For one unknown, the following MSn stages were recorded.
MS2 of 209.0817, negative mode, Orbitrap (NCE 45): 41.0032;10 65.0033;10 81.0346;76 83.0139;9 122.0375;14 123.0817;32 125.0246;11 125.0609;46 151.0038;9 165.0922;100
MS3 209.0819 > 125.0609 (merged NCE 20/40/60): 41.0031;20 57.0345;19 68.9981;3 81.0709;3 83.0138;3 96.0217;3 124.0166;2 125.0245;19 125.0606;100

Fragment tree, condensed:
C11H13O4- -(C4H4O2)-> C7H9O2-
Adduct	[M-H]-
Formula	C11H14O4
Class	Carbonyl compounds
Smiles	CC(C)CC(=O)c1c(O)cc(O)cc1O
Name	phlorisovalerophenone
